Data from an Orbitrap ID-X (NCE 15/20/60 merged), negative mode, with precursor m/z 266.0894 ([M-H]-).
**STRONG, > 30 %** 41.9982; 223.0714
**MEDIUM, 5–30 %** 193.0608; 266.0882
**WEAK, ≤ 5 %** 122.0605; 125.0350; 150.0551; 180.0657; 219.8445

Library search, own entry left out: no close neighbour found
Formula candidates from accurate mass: C10H13N5O4 (-0.3 ppm), C8H15F2N5OS (+0.5 ppm), C10H19ClFN3S (-2.1 ppm), C12H20Cl2FN (+3.7 ppm); 9 CHNOPSFCl formulas within 5 ppm
Identify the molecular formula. C10H13N5O4
Characteristic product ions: 41.9982 = cyanate
What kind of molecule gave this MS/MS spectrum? Pyrimidine 2,3-dideoxyribonucleosides
Connectivity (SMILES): Cc1cn(C2CC(N=[N+]=[N-])C(CO)O2)c(=O)[nH]c1=O
What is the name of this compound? zidovudine [azt]
